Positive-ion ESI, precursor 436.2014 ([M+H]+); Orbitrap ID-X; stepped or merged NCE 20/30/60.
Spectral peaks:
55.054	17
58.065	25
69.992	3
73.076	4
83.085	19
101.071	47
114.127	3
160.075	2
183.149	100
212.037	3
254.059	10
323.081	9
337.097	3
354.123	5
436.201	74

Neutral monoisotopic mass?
435.1940
Calculated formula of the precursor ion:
C20H30N5O4S+
Major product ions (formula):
354.123 C14H20N5O4S+; 323.081 C13H15N4O4S+; 254.059 C10H12N3O3S+; 183.149 C10H19N2O+; 101.071 C4H9N2O+; 83.085 C6H11+; 58.065 C3H8N+; 55.054 C4H7+
Determine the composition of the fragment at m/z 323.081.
C13H15N4O4S+
Proposed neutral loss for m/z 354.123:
C6H10
Best-fit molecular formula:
C20H29N5O4S
Total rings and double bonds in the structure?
9
Functional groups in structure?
amide; tertiary amine; sulfonamide; benzene ring
Identify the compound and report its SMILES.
CN(CCNC(=O)c1nnc(-c2ccc(S(=O)(=O)N(C)C)cc2)o1)C1CCCCC1
Record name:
N-{2-[CYCLOHEXYL(METHYL)AMINO]ETHYL}-5-[4-(DIMETHYLSULFAMOYL)PHENYL]-1,3,4-OXADIAZOLE-2-CARBOXAMIDE
